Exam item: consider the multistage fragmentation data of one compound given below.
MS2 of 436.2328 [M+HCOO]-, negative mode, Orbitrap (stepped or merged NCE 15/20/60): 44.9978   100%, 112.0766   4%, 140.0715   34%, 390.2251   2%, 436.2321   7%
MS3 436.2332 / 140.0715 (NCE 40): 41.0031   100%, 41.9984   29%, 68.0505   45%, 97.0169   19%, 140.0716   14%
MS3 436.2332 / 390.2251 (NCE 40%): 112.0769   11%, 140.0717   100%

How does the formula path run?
C23H34NO7-, minus C16H24O5 gives C7H10NO2-
1. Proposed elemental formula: C22H33NO5
2. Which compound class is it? Organoheterocyclic compounds / Naphthofurans
3. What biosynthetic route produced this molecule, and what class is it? Terpenoids; Sesquiterpenoids
4. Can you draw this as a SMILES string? C1CC2=C(COC2=O)C2(C)C(OC(=O)C(NC(C)=O)C(C)C)CCC(C)(C)C12
5. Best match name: Purpuride
6. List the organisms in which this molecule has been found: Penicillium purpurogenum
